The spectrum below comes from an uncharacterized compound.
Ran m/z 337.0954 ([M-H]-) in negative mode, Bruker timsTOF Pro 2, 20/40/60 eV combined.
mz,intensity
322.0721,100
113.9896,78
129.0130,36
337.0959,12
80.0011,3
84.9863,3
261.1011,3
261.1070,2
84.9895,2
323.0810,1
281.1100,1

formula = C12H17F3N4O2S
smiles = COc1cnc(NC(=O)NCC2CCN(CC(F)(F)F)C2)s1
